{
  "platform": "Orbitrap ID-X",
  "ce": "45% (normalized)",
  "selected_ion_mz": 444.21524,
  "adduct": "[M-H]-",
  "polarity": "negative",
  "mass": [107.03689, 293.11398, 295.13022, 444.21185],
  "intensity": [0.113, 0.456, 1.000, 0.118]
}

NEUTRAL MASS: 445.2226
CANDIDATE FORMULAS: C24H27N7O2 (-0.2 ppm), C15H33ClFN7O5 (+2.1 ppm), C23H40ClNOS2 (-3.3 ppm), C20H35ClF3NO4 (+4.1 ppm); 62 CHNOPSFCl formulas within 5 ppm
FORMULA: C24H27N7O2
FRAGMENTS: 295.13022 C15H15N6O-
SMILES: COc1cccc(Nc2nc(N3CCN(c4ccccc4OC)CC3)nc3c2cnn3C)c1
